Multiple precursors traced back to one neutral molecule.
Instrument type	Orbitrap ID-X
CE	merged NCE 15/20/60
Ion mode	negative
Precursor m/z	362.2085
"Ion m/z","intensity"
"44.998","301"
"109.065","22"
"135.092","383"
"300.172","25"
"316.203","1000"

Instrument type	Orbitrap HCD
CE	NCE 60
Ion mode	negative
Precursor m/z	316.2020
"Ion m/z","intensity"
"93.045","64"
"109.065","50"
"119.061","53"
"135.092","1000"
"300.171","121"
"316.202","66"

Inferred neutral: 317.2103 from 362.2085 as [M+HCOO]-; 317.2093 from 316.2020 as [M-H]-
What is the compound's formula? C18H27N3O2. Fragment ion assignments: from the [M+HCOO]- precursor, 316.203 C18H26N3O2-, 135.092 C8H11N2-. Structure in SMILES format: CC(C)c1cncc(NC(=O)C2CCC(C(=O)N(C)C)CC2)c1.
